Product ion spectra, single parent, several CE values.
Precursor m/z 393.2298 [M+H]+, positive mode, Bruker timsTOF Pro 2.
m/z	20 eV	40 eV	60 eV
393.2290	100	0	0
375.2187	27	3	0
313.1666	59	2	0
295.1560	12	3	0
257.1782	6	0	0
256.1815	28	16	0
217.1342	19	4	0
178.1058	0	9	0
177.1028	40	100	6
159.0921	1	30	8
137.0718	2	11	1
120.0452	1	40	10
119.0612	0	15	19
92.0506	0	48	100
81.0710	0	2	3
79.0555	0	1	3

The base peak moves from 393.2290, C23H29N4O2+, at the lowest energy to 92.0506, C6H6N+, at the highest.
Chemical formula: C23H28N4O2
Propose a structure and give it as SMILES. Cc1cccc(C(=O)N2CC3(CCCC3)N(C(=O)c3cccc(C)n3)CC2C)n1
